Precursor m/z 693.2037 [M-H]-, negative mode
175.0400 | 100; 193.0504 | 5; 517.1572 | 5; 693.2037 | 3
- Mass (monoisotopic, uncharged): 694.2109
- Elemental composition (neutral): C32H38O17
- Structural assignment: C1(COC(=O)C=Cc2ccc(O)c(OC)c2)OC(CO)(OC2OC(CO)C(O)C(O)C2O)C(OC(=O)C=Cc2ccc(O)c(OC)c2)C1O
- Substance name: helonioside A
- Taxonomic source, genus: Smilax
- Instrument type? Orbitrap ID-X
- Energy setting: NCE 20
